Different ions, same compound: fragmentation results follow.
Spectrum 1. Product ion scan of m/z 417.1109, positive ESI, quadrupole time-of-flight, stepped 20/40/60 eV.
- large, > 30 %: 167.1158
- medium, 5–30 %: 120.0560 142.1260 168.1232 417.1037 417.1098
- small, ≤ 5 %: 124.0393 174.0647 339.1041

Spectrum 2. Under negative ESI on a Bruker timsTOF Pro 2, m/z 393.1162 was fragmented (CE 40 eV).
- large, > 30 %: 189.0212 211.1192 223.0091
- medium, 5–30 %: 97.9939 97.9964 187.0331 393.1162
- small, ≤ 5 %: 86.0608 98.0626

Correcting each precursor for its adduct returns 394.1217 from 417.1109 as [M+Na]+, 394.1235 from 393.1162 as [M-H]-.
Formula: C18H23ClN4O2S
Fragments: from the [M-H]- precursor, 187.0331 C10H7N2S-; 98.0626 C5H8NO-; 97.9939 C3H2N2S-; 86.0608 C4H8NO-
Smiles: CN(C)CC1CN(C(=O)Nc2ncc(Cc3ccccc3Cl)s2)CCO1
